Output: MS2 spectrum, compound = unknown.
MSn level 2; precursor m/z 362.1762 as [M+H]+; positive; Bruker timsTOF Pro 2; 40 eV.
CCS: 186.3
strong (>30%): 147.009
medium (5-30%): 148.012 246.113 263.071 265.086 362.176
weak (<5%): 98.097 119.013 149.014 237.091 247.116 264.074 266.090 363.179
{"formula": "C23H23NO3", "smiles": "Cc1c(-c2ccccc2)oc2c(C(=O)N3CCC(C)CC3)cccc2c1=O", "name": "3-methyl-8-(4-methylpiperidine-1-carbonyl)-2-phenyl-4H-chromen-4-one"}
